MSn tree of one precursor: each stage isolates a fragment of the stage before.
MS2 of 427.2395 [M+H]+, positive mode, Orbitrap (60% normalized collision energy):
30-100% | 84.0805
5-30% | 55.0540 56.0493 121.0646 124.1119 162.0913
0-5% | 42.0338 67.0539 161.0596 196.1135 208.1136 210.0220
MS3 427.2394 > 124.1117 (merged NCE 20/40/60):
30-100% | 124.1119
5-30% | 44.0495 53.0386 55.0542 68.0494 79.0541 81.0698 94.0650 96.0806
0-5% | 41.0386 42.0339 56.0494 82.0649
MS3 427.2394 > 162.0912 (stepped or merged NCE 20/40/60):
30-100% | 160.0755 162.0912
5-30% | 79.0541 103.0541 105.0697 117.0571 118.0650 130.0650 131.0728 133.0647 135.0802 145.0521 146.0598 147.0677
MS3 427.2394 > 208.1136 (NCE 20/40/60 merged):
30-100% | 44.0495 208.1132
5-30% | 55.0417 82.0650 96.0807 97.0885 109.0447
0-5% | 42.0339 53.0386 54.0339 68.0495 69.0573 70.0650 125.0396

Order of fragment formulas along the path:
C25H32FN2O3+ -(C17H18FNO3)-> C8H14N+
C25H32FN2O3+ -(C15H20FNO2)-> C10H12NO+
C25H32FN2O3+ -(C13H17NO2)-> C12H15FNO+
formula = C25H31FN2O3
smiles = COc1cccc(CC(=O)N2CCC(N3CCC(Oc4ccccc4F)CC3)CC2)c1
